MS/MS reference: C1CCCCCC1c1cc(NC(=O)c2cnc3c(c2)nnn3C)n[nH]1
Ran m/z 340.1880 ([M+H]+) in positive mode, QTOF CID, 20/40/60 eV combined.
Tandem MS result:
strong (>30%): 133.0405 340.1889
medium (5-30%): 78.0348 92.0376 105.0453 106.0294 107.0610 281.1406 294.1722 312.1825
weak (<5%): 322.1784
CCS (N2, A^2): 193.3
